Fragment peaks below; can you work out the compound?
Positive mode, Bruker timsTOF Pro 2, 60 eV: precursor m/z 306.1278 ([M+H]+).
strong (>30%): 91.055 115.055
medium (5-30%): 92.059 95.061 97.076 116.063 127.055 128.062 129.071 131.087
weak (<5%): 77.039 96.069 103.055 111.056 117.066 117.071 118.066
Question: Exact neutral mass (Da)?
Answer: 305.1198
Question: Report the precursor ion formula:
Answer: C15H20N3O2S+
Question: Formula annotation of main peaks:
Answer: 129.071 C10H9+, 128.062 C10H8+, 127.055 C10H7+, 116.063 C9H8+, 115.055 C9H7+, 97.076 C5H9N2+, 95.061 C5H7N2+, 91.055 C7H7+
Question: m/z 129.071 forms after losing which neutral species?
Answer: C5H11N3O2S
Question: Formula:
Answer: C15H19N3O2S
Question: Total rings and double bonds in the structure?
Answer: 8
Question: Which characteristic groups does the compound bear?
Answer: sulfonamide, benzene ring, pyrrolidine, pyrazole
Question: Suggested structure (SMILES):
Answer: Cc1cnn(C)c1S(=O)(=O)N1CCCC1c1ccccc1
